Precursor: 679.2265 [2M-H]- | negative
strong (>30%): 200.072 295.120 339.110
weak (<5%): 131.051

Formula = C17H16N4O4
Smiles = Cc1cccc2c(C(=O)N3Cc4nnc(C)n4CC3C(=O)O)coc12
Instrument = Bruker timsTOF Pro 2
Collision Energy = 40 eV
Ccs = 249.9
